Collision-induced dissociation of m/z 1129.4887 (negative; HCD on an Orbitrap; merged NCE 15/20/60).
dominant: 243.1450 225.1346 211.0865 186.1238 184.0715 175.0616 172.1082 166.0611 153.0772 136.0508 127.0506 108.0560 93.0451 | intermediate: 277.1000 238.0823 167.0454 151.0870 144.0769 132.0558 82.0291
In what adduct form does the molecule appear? [M+HCOO]-
What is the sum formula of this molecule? C51H68N14O11S
Common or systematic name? litorin
What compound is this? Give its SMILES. CSCCC(NC(=O)C(Cc1ccccc1)NC(=O)C(Cc1cnc[nH]1)NC(=O)CNC(=O)C(NC(=O)C(C)NC(=O)C(Cc1c[nH]c2ccccc12)NC(=O)C(CCC(N)=O)NC(=O)C1CCC(=O)N1)C(C)C)C(N)=O
